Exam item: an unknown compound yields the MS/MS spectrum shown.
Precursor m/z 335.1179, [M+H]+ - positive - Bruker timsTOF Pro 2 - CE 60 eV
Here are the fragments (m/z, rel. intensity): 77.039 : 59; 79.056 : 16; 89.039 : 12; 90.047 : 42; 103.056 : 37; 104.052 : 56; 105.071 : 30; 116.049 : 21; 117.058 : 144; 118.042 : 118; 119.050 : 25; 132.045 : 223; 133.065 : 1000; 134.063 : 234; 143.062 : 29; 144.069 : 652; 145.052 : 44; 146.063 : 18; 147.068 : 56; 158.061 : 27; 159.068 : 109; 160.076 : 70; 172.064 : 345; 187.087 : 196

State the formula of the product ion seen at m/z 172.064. C10H8N2O+
Provide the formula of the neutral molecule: C15H18N4O3S
Annotation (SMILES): COc1ccc(-c2c[nH]c(CNS(=O)(=O)CCCC#N)n2)cc1
